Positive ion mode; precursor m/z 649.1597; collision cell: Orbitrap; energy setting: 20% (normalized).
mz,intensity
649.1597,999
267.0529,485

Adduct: [M+H]+
Neutral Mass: 648.1511
Candidate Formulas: C31H28N4O10S (-0.3 ppm), C29H34Cl2N6O3S2 (+2.1 ppm), C22H28F4N4O14 (-2.1 ppm); 607 CHNOPSFCl formulas within 5 ppm
Formula: C29H34Cl2N6O3S2
Precursor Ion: C29H35Cl2N6O3S2+
Class: Diazinanes / Piperazines
Groups: carboxylic acid, amide, tertiary amine, pyridine, piperidine, piperazine, thiophene
Smiles: O=C(Nc1nc(-c2cc(Cl)cs2)c(N2CCN(C3CCCCC3)CC2)s1)c1cnc(N2CCC(C(=O)O)CC2)c(Cl)c1
Name: Avatrombopag
